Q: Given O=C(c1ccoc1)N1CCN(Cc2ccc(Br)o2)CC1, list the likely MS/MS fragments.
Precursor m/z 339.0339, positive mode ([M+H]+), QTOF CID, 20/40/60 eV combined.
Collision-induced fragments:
TALL (30-100%):
158.944 [C5H4BrO+], 130.949 [C4H4Br+]
MEDIUM (5-30%):
259.108 [C14H15N2O3+]
Ion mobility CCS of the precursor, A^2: 172.3
